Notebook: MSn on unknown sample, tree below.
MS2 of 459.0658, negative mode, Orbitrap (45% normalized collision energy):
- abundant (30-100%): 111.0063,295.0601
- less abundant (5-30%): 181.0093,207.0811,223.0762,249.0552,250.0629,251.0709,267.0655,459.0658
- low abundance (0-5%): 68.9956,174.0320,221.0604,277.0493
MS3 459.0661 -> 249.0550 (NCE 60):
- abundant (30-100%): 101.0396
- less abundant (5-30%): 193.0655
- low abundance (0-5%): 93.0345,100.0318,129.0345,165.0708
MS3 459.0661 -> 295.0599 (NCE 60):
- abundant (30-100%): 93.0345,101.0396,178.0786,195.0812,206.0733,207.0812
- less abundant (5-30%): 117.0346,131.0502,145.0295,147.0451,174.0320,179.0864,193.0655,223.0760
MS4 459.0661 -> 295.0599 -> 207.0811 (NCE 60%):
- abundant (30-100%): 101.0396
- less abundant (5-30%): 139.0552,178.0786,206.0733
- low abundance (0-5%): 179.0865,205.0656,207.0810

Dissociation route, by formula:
C21H13F6O5- -(C10H4F2O3)-> C11H9F4O2-
{"adduct": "[M-H]-", "formula": "C21H14F6O5", "smiles": "CC(OC(=O)c1ccc(Cc2c(O)c3ccccc3oc2=O)cc1)(C(F)(F)F)C(F)(F)F", "name": "Tecarfarin"}
